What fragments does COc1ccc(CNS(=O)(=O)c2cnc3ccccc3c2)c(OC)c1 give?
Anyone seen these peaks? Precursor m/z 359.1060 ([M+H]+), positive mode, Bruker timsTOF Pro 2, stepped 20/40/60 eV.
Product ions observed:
77.039 6
78.047 2
91.055 15
106.042 2
121.065 47
128.050 2
130.065 6
137.060 3
139.076 2
146.060 2
151.063 10
151.076 68
166.087 100
194.027 3
359.106 41
Collision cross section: 172.8
